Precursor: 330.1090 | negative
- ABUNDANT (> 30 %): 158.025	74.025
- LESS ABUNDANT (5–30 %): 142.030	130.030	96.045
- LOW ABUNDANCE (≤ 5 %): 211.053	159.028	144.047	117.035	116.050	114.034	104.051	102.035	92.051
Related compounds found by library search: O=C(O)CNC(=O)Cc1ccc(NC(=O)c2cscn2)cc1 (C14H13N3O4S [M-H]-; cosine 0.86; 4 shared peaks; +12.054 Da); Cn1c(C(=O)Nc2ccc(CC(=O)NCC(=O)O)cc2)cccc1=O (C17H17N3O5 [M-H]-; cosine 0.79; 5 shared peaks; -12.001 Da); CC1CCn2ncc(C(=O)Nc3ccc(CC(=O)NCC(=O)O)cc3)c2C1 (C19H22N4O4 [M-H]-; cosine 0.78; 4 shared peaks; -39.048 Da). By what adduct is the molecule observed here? [M-H]-. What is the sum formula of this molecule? C16H17N3O5. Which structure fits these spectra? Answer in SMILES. o1c(C)nc(C)c1C(=O)Nc1ccc(CC(=O)NCC(=O)O)cc1. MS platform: Bruker timsTOF Pro 2. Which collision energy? 60 eV. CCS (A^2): 183.8.
